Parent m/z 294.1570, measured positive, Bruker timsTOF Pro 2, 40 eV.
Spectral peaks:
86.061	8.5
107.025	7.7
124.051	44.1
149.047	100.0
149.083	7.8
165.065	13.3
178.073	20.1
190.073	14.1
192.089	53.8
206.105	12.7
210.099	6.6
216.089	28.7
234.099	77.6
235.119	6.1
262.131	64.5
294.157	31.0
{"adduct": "[M+H]+", "formula": "C13H19N5O3", "name": "6-[3-(2-methoxyethyl)morpholin-4-yl]-1-methyl-1H,4H,5H-pyrazolo[3,4-d]pyrimidin-4-one", "smiles": "COCCC1COCCN1c1nc2c(cnn2C)c(=O)[nH]1"}
